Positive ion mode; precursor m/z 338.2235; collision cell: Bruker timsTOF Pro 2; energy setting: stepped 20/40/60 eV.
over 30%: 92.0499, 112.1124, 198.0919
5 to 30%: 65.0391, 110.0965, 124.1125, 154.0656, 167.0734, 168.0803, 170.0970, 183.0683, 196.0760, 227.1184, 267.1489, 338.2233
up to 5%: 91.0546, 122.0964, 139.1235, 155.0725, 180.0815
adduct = [M+H]+
formula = C21H27N3O
smiles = c1cncc(COc2ccccc2CNCC2CCN(C3CC3)C2)c1
